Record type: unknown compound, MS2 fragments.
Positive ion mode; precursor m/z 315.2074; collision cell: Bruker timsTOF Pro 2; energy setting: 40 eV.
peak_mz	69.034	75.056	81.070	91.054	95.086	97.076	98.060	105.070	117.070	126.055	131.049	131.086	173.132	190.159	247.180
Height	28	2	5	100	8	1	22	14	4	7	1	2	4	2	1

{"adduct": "[M+H]+", "formula": "C19H26N2O2", "smiles": "O=C(CNC(=O)C1CC1)NC1CCCCC1Cc1ccccc1"}
